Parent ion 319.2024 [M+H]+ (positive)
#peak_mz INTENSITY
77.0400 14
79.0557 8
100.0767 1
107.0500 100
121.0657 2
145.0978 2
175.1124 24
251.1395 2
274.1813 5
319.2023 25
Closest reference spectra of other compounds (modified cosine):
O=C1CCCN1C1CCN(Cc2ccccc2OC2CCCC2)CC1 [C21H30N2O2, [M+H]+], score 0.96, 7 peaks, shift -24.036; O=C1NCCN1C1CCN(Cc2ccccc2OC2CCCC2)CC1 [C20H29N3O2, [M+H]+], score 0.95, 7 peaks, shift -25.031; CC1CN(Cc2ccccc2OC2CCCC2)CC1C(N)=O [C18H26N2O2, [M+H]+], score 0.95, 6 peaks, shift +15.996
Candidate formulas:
C18H26N2O3 (+2.5 ppm), C8H24F2N8O3 (+3.7 ppm), C15H30N2O3S (-8.1 ppm); 17 CHNOPSFCl formulas within 10 ppm
What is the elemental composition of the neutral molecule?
C18H26N2O3
Fragment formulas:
175.1124 C12H15O+; 107.0500 C7H7O+; 77.0400 C6H5+
Which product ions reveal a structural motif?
77.0400 = phenyl
What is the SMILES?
COC1CC(C(N)=O)N(Cc2ccccc2OC2CCCC2)C1
Instrument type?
Bruker timsTOF Pro 2
Collision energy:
stepped 20/40/60 eV
Collision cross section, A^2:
172.9
